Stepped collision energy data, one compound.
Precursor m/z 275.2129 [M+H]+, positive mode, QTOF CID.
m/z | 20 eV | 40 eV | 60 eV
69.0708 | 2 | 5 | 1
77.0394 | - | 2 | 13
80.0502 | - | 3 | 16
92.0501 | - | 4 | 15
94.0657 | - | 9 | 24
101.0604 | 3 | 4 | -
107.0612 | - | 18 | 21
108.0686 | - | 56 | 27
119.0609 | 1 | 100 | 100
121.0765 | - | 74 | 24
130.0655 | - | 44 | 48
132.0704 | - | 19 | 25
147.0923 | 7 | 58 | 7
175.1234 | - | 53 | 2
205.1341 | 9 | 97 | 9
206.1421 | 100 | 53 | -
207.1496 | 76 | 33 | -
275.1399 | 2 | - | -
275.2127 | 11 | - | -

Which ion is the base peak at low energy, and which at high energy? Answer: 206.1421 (C12H18N2O+) and 119.0609 (C7H7N2+), respectively.
Note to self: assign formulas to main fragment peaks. 207.1496 C12H19N2O+; 206.1421 C12H18N2O+; 205.1341 C12H17N2O+; 175.1234 C11H15N2+; 147.0923 C9H11N2+; 132.0704 C8H8N2+; 130.0655 C9H8N+; 121.0765 C7H9N2+
Formula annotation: C17H26N2O
Best-matching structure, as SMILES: C(O)C1CCN(c2ccccc2NCC=C(C)C)CC1
